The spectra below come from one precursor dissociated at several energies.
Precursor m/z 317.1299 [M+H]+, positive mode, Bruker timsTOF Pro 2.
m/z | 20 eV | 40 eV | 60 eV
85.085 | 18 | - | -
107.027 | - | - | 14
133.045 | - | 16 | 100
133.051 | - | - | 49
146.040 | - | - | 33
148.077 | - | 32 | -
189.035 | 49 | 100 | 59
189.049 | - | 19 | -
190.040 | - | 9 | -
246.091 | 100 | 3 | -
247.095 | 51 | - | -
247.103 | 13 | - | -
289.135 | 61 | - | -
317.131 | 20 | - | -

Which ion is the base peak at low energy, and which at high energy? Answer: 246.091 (C17H12NO+) and 133.045 (C9H6F+), respectively.
Fragments: 289.135 C16H18FN2O2+; 246.091 C17H12NO+; 189.035 C11H6FO2+; 133.051 C8H7NO+; 133.045 C9H6F+
Formula: C17H17FN2O3
Smiles: C1CNC(=O)C(C)N(C(=O)c2ccc(-c3ccc(F)cc3)o2)C1
